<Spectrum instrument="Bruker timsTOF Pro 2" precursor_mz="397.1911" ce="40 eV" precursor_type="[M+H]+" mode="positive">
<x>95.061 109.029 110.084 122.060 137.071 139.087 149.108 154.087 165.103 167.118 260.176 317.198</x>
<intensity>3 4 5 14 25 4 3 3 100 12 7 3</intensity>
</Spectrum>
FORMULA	C18H28N4O4S
SMILES	CCn1nc(C(C)C)cc1C(=O)N1CC2(C1)C(C(=O)N(C)C)CCS2(=O)=O
